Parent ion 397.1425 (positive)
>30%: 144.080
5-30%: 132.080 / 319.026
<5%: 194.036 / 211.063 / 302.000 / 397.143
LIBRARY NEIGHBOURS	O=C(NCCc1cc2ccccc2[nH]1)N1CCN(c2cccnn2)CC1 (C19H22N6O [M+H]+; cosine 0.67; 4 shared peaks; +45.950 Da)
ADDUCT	[M+H]+
FORMULA	C21H21ClN4O2
SMILES	Cc1cc2cc(CNC(=O)NC3CC(=O)N(c4ccc(Cl)cc4)C3)ccc2[nH]1
INSTRUMENT	Orbitrap ID-X
COLLISION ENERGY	NCE 15
